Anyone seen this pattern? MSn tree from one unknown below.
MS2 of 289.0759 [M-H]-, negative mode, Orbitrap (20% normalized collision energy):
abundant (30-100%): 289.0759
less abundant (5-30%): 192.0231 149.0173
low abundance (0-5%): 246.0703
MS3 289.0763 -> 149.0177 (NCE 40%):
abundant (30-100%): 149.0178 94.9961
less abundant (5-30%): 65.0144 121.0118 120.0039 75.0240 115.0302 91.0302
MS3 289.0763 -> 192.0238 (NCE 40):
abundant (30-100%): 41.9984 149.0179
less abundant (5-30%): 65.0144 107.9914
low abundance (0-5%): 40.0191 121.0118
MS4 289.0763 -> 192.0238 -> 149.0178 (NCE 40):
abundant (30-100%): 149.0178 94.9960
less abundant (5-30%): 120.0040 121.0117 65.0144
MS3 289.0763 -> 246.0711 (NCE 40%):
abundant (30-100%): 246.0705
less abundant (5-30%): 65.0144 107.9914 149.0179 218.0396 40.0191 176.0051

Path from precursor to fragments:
C13H13N4O2S- -(C6H8N2O2)-> C7H5N2S-
C13H13N4O2S- -(C5H7NO)-> C8H6N3OS- -(CHNO)-> C7H5N2S-
C13H13N4O2S- -(CHNO)-> C12H12N3OS-
Formula	C13H14N4O2S
Smiles	NC(=O)C1CCN(C(=O)c2cc(-c3cccs3)[nH]n2)C1
